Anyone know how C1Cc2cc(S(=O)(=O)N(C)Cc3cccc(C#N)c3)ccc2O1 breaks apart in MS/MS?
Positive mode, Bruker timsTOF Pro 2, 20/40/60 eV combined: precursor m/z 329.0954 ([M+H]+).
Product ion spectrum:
less abundant (5-30%) at m/z 89.0386 [C7H5+] 236.1067 235.0994 185.0086.
abundant (above 30% of base peak) at m/z 183.0119 [C8H7O3S+] 119.0496 [C8H7O+] 116.0499 [C8H6N+] 91.0543 [C7H7+] 135.0446.
